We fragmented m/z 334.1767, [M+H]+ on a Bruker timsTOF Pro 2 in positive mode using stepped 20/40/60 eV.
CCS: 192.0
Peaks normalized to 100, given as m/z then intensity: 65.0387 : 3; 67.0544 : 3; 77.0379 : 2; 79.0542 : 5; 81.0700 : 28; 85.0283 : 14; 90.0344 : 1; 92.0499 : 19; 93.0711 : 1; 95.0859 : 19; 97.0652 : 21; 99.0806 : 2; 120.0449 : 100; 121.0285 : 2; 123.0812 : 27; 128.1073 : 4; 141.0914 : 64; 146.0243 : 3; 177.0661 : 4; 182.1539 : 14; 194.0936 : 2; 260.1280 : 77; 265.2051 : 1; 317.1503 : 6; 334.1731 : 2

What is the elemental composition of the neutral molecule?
C17H23N3O4
SMILES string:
C(=O)(NCC(N)=O)c1ccc(NC(=O)CCC2CCCCO2)cc1
